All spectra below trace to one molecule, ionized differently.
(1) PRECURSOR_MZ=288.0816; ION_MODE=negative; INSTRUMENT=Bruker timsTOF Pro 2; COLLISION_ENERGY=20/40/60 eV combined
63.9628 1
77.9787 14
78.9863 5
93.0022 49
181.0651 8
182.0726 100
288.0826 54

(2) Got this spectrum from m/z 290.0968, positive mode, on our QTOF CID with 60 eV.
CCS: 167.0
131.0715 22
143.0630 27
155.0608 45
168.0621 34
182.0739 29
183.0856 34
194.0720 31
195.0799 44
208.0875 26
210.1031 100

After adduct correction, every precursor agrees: 289.0889 from 288.0816 as [M-H]-, 289.0895 from 290.0968 as [M+H]+.
Suggest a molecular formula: C14H15N3O2S. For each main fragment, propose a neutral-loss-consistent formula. from the [M-H]- precursor, 182.0726 C11H8N3-; 93.0022 C2H5O2S-; 78.9863 CH3O2S-; 77.9787 CH2O2S-. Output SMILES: Cc1cccc2c(NCCS(C)(=O)=O)c(C#N)cnc12. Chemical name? 4-[(2-methanesulfonylethyl)amino]-8-methylquinoline-3-carbonitrile.
